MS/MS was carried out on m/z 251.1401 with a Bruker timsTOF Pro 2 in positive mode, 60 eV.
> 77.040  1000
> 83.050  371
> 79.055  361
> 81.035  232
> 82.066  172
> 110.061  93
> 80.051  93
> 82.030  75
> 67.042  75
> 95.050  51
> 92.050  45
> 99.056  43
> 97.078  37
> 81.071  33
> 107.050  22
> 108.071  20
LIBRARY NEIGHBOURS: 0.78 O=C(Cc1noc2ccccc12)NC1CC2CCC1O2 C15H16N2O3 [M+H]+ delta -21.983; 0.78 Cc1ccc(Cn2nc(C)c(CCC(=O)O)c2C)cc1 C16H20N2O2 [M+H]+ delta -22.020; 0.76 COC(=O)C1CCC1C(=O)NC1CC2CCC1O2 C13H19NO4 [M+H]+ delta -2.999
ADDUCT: [M+H]+
FORMULA: C13H18N2O3
RDBE: 6
SMILES: C1CC(c2noc(C3CC4CCC3O4)n2)CCO1
